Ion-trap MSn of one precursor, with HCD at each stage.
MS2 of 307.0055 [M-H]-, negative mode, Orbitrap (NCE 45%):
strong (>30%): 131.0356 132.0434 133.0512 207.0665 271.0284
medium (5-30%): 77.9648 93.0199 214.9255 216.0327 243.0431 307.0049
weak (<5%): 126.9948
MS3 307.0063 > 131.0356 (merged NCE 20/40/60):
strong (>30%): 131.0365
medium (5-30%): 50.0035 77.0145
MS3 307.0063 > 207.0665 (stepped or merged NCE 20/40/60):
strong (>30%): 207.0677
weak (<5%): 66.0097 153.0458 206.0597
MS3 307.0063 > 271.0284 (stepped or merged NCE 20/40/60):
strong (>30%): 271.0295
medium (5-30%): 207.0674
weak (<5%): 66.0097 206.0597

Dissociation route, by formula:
C12H8ClN4O2S- -(C6H5ClO2S)-> C6H3N4-
C12H8ClN4O2S- -(ClH)-> C12H7N4O2S-
Predicted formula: C12H9ClN4O2S. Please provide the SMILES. O=S(=O)(Nc1cccn2ncnc12)c1ccccc1Cl.
